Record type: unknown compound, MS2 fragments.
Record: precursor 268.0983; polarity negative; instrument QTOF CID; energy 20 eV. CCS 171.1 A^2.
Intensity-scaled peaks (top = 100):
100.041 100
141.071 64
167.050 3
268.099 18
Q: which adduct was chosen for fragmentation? [M-H]-. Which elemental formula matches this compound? C16H15NO3. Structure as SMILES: O=C(O)C1CN(C(=O)Cc2cccc3ccccc23)C1.
